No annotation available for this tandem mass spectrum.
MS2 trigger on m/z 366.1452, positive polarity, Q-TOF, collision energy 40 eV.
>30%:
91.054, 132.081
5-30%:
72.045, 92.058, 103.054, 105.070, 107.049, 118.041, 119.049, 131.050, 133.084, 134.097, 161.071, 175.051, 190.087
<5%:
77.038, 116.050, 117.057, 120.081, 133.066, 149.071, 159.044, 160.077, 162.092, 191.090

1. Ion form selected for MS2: [M+H]+
2. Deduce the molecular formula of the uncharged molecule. C20H19N3O4
3. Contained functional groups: lactam; methoxy; benzene ring; morpholine
4. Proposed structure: COc1cccc(-c2noc(C3OCC(=O)N(C)C3c3ccccc3)n2)c1
5. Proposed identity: 6-[3-(3-methoxyphenyl)-1,2,4-oxadiazol-5-yl]-4-methyl-5-phenylmorpholin-3-one
